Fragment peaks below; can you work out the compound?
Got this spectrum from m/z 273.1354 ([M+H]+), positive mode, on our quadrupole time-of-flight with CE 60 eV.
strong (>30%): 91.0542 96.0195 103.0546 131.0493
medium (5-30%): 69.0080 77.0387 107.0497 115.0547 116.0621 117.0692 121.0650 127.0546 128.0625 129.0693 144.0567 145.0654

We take [M+H]+, so the intact neutral weighs 273.1354 - 1.0073 = 272.1281 Da.
Against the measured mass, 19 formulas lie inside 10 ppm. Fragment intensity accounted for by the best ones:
C11H17FN4O3 -1.3 ppm, 75%
C14H16N4O2 +2.9 ppm, 100%
C12H21N2O3P -3.1 ppm, 75%
C9H17ClN8 +6.1 ppm, 80%
C11H20N4O2S -9.5 ppm, 69%
The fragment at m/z 128.0625 argues against C9H17ClN8, since only C14H16N4O2 gives a fit, namely C10H8+.
Result: C14H16N4O2 explains the most MS/MS signal at +2.9 ppm, RDBE 9.
Annotated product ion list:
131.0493 C9H7O+, loss of C5H10N4O
121.0650 C8H9O+, loss of C6H8N4O
103.0546 C8H7+, loss of C6H10N4O2
96.0195 C3H2N3O+, loss of C11H15NO
91.0542 C7H7+, loss of C7H10N4O2; benzyl/tropylium
For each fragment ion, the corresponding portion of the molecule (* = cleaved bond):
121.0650 *C(*)c1ccccc1OC
96.0195 *C(=O)c1c[nH]nn1
Everything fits 4-[3-(2-methoxyphenyl)pyrrolidine-1-carbonyl]-1H-1,2,3-triazole, C14H16N4O2, SMILES COc1ccccc1C1CCN(C(=O)c2c[nH]nn2)C1.
